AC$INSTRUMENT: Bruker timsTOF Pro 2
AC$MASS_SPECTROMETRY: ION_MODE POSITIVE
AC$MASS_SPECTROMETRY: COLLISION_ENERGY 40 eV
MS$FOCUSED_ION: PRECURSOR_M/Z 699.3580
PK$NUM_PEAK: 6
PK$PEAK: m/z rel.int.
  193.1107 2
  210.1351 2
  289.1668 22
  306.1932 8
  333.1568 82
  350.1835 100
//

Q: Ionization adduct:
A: [2M+H]+
Q: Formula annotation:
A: C16H23N5O4
Q: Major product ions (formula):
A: 306.1932 C15H24N5O2+, 289.1668 C15H21N4O2+
Q: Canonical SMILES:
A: CC1(C)CC1(C(=O)O)C(=O)N1CCC(n2cnc(C(N)=O)c2N)CC1
